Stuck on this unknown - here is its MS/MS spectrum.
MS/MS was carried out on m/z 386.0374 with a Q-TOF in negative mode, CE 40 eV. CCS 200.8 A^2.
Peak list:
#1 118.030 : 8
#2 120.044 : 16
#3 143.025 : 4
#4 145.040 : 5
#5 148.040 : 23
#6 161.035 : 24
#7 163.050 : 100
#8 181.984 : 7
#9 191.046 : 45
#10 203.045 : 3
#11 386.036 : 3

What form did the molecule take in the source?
[M-H]-
Give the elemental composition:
C18H14ClN3O3S
What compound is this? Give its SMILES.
O=C1COc2ccc(C(=O)NCCc3nc4cc(Cl)ccc4s3)cc2N1
